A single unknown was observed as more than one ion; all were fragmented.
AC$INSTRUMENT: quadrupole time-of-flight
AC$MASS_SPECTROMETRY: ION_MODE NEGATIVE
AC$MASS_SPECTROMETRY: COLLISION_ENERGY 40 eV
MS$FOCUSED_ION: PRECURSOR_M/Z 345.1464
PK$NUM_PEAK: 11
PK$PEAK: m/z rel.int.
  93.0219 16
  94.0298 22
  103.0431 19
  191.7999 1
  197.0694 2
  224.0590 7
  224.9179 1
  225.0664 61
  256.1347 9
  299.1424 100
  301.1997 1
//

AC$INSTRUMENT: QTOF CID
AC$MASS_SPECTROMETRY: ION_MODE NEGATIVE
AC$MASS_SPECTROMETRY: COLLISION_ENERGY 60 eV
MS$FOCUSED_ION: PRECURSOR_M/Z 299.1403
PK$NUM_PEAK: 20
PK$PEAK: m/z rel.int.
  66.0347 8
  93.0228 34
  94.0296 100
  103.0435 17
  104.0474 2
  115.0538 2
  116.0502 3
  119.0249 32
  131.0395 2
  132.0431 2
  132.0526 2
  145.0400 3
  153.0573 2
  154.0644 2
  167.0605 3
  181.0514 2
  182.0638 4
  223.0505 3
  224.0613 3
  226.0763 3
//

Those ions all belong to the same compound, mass 300.1482 from 345.1464 as [M+HCOO]-; 300.1476 from 299.1403 as [M-H]-.
{"formula": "C17H20N2O3", "fragments": "from the [M-H]- precursor, 119.0249 C6H3N2O-, 103.0435 C7H5N-, 94.0296 C5H4NO-, 93.0228 C5H3NO-, 66.0347 C4H4N-", "name": "N-{4-[(tert-butoxy)methyl]phenyl}-2-oxo-1,2-dihydropyridine-4-carboxamide", "smiles": "CC(C)(C)OCc1ccc(NC(=O)c2cc[nH]c(=O)c2)cc1"}
